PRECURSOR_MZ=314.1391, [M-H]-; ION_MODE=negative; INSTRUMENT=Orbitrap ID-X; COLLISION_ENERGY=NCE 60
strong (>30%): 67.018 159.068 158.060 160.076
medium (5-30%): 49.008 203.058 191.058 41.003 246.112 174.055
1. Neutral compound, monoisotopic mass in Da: 315.1471
2. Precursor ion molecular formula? C18H20NO4-
3. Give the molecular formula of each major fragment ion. 159.068 C10H9NO-, 158.060 C10H8NO-, 67.018 C4H3O-
4. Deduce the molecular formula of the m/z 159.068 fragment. C10H9NO-
5. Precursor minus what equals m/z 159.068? C8H11O3
6. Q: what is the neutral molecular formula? C18H21NO4
7. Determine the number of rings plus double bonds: 9
8. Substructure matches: ester, ketone, furan
9. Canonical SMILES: CC1=C(C(=O)OC(C)C)C(c2ccco2)C2=C(CCCC2=O)N1
